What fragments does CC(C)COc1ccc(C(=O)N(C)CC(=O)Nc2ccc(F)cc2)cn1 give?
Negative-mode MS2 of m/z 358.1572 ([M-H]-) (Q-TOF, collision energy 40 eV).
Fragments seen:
+++, above 30% of base peak at m/z 110.041 / 132.034 / 150.094.
+, below 5% at m/z 215.073 / 243.090 / 330.048.
Collision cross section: 201.6
